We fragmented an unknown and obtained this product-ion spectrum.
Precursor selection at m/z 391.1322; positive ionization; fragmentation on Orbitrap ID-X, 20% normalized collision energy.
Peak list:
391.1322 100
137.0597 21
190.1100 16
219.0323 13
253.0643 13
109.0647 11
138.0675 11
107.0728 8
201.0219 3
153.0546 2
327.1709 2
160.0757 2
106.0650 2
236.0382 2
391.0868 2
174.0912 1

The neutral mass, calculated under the [M+H]+ assumption, is 391.1322 - 1.0073 = 390.1249 Da.
79 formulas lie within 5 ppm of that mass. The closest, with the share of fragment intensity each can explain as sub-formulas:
C19H22N2O5S 0.0 ppm, 98%
C17H16F2N6O3 -0.7 ppm, 98%
C18H20FN4O3P -2.0 ppm, 98%
The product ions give C19H22N2O5S and C17H16F2N6O3 the same support; formula: C19H22N2O5S (0.0 ppm, RDBE 10).
My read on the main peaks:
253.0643 C11H13N2O3S+, loss of C8H10O2
201.0219 C8H9O4S+, loss of C11H14N2O
190.1100 C11H14N2O+, loss of C8H9O4S
138.0675 C8H10O2+, loss of C11H13N2O3S
137.0597 C8H9O2+, loss of C11H14N2O3S
109.0647 C7H9O+, loss of C12H14N2O4S
107.0728 C7H9N+, loss of C12H14NO5S
Annotation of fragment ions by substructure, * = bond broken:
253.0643 *S(=O)(=O)NCC1CC(=O)N(c2ccccc2)C1
201.0219 *S(=O)(=O)c1cc(OC)ccc1OC
190.1100 *NCC1CC(=O)N(c2ccccc2)C1
138.0675 *c1cc(OC)ccc1OC
With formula C19H22N2O5S, the structure that explains the spectrum is O=C1CC(CNS(=O)(=O)c2cc(OC)ccc2OC)CN1c1ccccc1.
